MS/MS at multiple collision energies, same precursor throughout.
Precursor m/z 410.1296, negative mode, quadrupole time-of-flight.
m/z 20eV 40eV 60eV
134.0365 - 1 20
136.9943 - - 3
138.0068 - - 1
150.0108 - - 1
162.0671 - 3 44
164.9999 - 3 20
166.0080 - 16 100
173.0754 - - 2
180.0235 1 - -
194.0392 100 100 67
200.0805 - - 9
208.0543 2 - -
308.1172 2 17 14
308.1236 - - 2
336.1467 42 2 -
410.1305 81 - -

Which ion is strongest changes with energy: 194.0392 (C8H8N3OS-) at the low end, 166.0080 (C6H4N3OS-) at the high end.
ADDUCT	[M-H]-
FRAGMENTS	194.0392 C8H8N3OS-, 166.0080 C6H4N3OS-, 162.0671 C8H8N3O-, 134.0365 C6H4N3O-
FORMULA	C20H21N5O3S
SMILES	n1nc(SCC(=O)Nc2cccc(N3CCCC3=O)c2)n(CC)c1-c1ccco1
NAME	2-{[4-ethyl-5-(furan-2-yl)-4H-1,2,4-triazol-3-yl]sulfanyl}-N-[3-(2-oxopyrrolidin-1-yl)phenyl]acetamide
